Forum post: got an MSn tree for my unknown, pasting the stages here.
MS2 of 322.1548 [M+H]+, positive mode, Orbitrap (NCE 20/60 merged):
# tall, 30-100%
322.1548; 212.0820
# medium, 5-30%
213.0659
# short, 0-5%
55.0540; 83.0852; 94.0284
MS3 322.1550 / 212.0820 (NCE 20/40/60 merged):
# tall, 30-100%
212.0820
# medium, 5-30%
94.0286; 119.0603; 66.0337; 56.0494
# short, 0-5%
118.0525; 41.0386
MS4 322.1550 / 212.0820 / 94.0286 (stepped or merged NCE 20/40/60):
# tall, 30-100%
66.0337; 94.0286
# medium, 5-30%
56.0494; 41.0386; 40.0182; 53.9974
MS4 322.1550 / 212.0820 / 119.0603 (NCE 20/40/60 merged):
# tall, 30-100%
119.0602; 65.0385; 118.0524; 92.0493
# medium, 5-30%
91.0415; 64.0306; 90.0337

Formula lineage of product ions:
C19H20N3O2+, minus C7H10O gives C12H10N3O+
- Suggest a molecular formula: C19H19N3O2
- Structure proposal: O=C(Nc1ccc(-c2nc3ncccc3o2)cc1)C1CCCCC1
- Identity: N-(4-[1,3]oxazolo[4,5-b]pyridin-2-ylphenyl)cyclohexanecarboxamide
